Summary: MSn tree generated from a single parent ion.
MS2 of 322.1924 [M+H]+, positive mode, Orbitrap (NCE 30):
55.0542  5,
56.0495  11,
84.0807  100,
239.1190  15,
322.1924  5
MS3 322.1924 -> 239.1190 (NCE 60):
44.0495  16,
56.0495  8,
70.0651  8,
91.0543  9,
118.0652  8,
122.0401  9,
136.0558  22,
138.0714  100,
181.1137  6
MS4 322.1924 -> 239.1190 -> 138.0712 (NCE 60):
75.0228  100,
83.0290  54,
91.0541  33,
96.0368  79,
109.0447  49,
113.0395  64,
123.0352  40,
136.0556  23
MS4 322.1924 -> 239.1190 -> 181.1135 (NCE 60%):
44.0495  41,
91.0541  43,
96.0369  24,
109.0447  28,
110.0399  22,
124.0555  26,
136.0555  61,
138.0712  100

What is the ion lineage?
C17H25FN3O2+ -(C5H9N)-> C12H16FN2O2+ -(C4H7NO2)-> C8H9FN+
C17H25FN3O2+ -(C5H9N)-> C12H16FN2O2+ -(C2H2O2)-> C10H14FN2+
FORMULA: C17H24FN3O2
SMILES: O=C(COC1CCNCC1)N1CCN(c2ccc(F)cc2)CC1
